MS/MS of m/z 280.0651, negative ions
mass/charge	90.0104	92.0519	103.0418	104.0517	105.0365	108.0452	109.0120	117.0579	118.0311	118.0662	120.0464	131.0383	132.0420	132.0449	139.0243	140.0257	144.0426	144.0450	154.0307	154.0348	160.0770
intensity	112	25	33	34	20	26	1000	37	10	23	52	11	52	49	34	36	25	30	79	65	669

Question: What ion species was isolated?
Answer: [M-H]-
Question: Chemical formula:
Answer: C13H15NO4S
Question: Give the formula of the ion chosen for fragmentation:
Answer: C13H14NO4S-
Question: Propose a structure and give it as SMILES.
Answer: O=C(O)C1CCCN1C(=O)c1cc2c(s1)CCOC2
Question: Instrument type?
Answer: Bruker timsTOF Pro 2
Question: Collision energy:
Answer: 60 eV
Question: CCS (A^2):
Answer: 168.6
